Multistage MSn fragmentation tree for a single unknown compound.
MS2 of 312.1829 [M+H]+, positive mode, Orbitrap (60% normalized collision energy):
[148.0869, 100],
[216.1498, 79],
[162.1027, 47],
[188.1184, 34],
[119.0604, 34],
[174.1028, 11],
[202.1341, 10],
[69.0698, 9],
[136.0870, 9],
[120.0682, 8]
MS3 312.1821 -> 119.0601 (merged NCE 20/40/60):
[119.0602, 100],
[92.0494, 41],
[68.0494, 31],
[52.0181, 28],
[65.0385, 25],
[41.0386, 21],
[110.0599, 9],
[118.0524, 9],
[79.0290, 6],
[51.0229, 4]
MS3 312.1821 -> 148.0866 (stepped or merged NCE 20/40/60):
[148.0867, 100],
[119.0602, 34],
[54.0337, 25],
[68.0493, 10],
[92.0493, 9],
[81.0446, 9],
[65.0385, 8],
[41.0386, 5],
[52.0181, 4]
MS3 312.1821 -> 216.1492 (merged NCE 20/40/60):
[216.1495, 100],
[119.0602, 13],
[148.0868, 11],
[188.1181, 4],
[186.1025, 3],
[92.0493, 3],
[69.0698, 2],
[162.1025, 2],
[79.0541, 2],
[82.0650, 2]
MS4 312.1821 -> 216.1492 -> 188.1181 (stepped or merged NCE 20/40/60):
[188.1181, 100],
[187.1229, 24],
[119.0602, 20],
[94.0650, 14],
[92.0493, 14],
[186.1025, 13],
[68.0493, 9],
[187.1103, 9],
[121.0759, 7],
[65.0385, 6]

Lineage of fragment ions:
C17H22N5O+ -(C10H15N3O)-> C7H7N2+
C17H22N5O+ -(C9H12N2O)-> C8H10N3+
C17H22N5O+ -(C4H4N2O)-> C13H18N3+ -(C2H4)-> C11H14N3+
Molecular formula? C17H21N5O. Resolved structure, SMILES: c1cnc(OCC2CCN(c3ccnc(C4CC4)n3)CC2)cn1.
